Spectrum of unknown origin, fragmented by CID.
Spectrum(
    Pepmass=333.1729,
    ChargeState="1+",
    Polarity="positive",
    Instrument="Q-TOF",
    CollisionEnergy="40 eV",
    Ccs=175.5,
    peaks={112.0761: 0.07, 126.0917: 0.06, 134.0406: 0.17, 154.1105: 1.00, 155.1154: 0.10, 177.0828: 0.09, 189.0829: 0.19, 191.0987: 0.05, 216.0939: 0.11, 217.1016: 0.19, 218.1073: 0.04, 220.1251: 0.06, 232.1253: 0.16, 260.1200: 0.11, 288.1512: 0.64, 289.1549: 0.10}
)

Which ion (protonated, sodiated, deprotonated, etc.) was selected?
[M+H]+
Monoisotopic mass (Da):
332.1649
Which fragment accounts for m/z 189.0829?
C11H10FN2+
Neutral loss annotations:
CH3NO (formamide (or NH3 + CO)) to 288.1512
Empirical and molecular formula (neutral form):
C17H21FN4O2
RDBE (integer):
9
Give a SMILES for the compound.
N#Cc1ccc(F)c(CN2CCN(C3(C(N)=O)CCOC3)CC2)c1
